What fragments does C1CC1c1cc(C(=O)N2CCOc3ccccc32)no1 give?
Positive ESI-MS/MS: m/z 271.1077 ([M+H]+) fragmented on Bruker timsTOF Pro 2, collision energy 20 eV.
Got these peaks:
162.0555 100 C9H8NO2+
271.1083 61 C15H15N2O3+
136.0399 33 C7H6NO2+
229.0611 20 C12H9N2O3+
203.0818 20 C11H11N2O2+
134.0604 19 C8H8NO+
243.1131 17 C14H15N2O2+
135.0683 14 C8H9NO+
201.0666 8 C11H9N2O2+
253.0980 7 C15H13N2O2+
69.0340 7
173.0716 5 C10H9N2O+
